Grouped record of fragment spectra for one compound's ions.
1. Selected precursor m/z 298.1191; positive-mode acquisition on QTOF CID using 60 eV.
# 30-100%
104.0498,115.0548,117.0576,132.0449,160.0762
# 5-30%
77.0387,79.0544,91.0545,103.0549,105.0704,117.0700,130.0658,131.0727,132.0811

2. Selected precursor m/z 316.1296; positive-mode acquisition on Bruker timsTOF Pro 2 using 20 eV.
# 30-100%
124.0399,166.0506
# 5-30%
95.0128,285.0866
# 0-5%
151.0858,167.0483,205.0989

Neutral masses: 315.1224 from 298.1191 as [M+H-H2O]+, 315.1223 from 316.1296 as [M+H]+.
formula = C16H17N3O4
fragments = from the [M+H-H2O]+ precursor, 160.0762 C10H10NO+; 132.0811 C9H10N+; 132.0449 C8H6NO+; 117.0576 C8H7N+; 104.0498 C7H6N+
name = 3-{3-[(furan-2-yl)formamido]propanamido}-N-methylbenzamide
smiles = CNC(=O)c1cccc(NC(=O)CCNC(=O)c2ccco2)c1
